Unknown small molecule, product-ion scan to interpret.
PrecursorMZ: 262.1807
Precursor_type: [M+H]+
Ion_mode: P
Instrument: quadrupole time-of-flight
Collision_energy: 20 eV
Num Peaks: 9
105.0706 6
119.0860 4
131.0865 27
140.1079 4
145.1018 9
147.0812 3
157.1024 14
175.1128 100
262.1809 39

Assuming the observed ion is [M+H]+, M is 262.1807 - 1.0073 = 261.1734 Da.
Entry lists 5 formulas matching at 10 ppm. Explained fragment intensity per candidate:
C16H23NO2 +2.1 ppm, 100%
C13H24FNO3 -2.3 ppm, 2%
C11H24ClN5 +5.4 ppm, 62%
C9H20FN7O +8.0 ppm, 94%
C16H23NO2 (+2.1 ppm, RDBE 6) gives the best fit to the product ions.
Observed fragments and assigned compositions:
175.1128 C12H15O+, loss of C4H9NO
157.1024 C12H13+, loss of C4H11NO2
145.1018 C11H13+, loss of C5H11NO2
140.1079 C8H14NO+, loss of C8H10O
131.0865 C10H11+, loss of C6H13NO2
119.0860 C9H11+, loss of C7H13NO2
105.0706 C8H9+, loss of C8H15NO2
With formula C16H23NO2, the structure that explains the spectrum is Cc1ccccc1C1(C(=O)NC(C)C)CCOCC1.
